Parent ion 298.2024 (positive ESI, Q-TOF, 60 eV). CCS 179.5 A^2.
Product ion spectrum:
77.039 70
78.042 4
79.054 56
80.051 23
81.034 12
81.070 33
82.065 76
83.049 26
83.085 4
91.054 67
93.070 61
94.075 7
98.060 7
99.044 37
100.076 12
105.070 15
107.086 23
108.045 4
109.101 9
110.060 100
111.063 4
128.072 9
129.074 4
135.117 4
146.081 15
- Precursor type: [M+H]+
- How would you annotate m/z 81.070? C6H9+
- Anyone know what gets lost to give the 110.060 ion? C10H20O3
- MolecularFormula: C16H27NO4
- Compound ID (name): 1-(4-cyclohexylbutanoyl)-4-hydroxypiperidine-4-carboxylic acid
- Best-matching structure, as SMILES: C1(O)(C(=O)O)CCN(C(=O)CCCC2CCCCC2)CC1
